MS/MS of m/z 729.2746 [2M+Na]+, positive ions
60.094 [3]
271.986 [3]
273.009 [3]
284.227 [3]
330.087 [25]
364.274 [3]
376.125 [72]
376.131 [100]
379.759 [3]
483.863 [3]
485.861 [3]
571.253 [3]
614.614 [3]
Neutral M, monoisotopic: 353.1409
Suggest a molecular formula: C16H23N3O4S
Instrument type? Bruker timsTOF Pro 2
CE: 60 eV
Collision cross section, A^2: 262.1
